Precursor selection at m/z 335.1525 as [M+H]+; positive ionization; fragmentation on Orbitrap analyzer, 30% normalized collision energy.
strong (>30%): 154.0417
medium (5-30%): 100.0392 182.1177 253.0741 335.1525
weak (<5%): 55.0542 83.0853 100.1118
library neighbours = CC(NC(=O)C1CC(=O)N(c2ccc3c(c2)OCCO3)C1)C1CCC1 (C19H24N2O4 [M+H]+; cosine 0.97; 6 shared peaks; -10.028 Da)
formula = C18H23ClN2O2
groups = amide, lactam, benzene ring, aryl chloride
smiles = Cc1ccc(N2CC(C(=O)NC3CCCCC3)CC2=O)cc1Cl
